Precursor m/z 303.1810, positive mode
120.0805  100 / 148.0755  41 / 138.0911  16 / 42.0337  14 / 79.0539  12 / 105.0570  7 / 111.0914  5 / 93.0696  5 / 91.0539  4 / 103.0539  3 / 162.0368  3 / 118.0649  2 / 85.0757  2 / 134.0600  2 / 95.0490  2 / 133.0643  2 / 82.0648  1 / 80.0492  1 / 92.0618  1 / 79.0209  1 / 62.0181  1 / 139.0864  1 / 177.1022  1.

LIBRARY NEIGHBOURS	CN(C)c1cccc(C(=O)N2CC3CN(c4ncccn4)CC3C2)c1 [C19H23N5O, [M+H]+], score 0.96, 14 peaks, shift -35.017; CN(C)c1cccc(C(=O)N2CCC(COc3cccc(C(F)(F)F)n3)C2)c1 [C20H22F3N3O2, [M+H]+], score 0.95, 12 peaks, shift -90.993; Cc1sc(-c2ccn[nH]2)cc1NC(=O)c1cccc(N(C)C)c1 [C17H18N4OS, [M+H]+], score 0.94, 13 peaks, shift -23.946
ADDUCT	[M+H]+
NEUTRAL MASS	302.1743
CANDIDATE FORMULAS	C16H22N4O2 (-1.8 ppm), C8H24ClFN8O (-2.8 ppm), C11H25F3N4S (-4.9 ppm); 10 CHNOPSFCl formulas within 5 ppm
FORMULA	C16H22N4O2
SMILES	CN(C)c1cccc(C(=O)N2CC(N3CCNC(=O)C3)C2)c1
INSTRUMENT	Orbitrap ID-X
COLLISION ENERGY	NCE 60%
